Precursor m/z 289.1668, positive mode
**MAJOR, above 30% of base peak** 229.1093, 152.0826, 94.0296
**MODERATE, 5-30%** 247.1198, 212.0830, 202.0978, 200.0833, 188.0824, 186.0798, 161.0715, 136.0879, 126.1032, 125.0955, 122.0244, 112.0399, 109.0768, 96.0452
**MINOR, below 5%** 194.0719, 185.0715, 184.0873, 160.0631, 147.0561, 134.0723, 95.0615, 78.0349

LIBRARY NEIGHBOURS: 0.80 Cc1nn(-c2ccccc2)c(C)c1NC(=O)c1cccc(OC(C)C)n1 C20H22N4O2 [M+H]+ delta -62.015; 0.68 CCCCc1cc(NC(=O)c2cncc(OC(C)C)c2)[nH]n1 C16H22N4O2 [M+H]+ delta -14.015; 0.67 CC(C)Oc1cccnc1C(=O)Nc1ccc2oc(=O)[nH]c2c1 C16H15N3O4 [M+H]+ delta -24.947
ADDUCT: [M+H]+
CANDIDATE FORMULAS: C12H21FN4O3 (-0.9 ppm), C15H20N4O2 (+3.1 ppm), C15H28OS2 (+4.7 ppm), C10H20F4N4O (+7.6 ppm), C10H18F2N8 (-9.5 ppm); 16 CHNOPSFCl formulas within 10 ppm
FORMULA: C15H20N4O2
FRAGMENTS: 229.1093 C12H13N4O+, 152.0826 C7H10N3O+, 94.0296 C5H4NO+
SMILES: Cc1nn(C)c(C)c1NC(=O)c1cccc(OC(C)C)n1
INSTRUMENT: Bruker timsTOF Pro 2
COLLISION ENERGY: 40 eV
CCS: 175.9
